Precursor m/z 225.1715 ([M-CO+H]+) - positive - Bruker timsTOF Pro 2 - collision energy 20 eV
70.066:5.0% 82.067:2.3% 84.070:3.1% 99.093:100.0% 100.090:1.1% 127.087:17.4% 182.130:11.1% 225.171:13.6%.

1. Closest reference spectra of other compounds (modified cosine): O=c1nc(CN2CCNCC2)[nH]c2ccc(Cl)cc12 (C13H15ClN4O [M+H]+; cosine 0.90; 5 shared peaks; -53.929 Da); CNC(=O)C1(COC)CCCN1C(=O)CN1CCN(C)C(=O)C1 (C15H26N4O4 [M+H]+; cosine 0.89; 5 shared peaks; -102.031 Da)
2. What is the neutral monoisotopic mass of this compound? 252.1586
3. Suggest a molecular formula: C12H20N4O2
4. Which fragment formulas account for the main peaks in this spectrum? 182.130 C9H16N3O+, 127.087 C6H11N2O+, 99.093 C5H11N2+
5. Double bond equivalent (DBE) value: 5
6. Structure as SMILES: CC1C(=O)NCCN1Cc1nnc(C(C)(C)C)o1
